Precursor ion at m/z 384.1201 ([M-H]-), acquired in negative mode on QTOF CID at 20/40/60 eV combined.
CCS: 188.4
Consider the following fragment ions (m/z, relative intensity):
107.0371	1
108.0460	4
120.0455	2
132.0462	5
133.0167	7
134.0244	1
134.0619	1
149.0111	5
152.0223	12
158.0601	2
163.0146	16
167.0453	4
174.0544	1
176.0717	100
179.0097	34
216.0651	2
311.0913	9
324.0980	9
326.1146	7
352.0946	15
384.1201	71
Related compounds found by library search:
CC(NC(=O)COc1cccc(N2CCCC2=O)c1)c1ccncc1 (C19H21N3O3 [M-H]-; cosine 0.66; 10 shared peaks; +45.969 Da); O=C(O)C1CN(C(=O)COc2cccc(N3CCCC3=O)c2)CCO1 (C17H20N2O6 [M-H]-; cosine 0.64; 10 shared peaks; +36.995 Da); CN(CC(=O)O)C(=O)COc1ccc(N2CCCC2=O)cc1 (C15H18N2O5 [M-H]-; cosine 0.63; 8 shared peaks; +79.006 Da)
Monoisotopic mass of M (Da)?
385.1274
Chemical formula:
C19H19N3O6
MS2 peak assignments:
352.0946 C18H14N3O5-, 324.0980 C17H14N3O4-, 179.0097 C7H3N2O4-, 176.0717 C10H10NO2-, 163.0146 C7H3N2O3-
Neutral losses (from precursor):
CH4O (methanol) to 352.0946
Write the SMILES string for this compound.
COc1ccc([N+](=O)[O-])cc1NC(=O)COc1cccc(N2CCCC2=O)c1
Identity:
N-(2-methoxy-5-nitrophenyl)-2-[3-(2-oxopyrrolidin-1-yl)phenoxy]acetamide
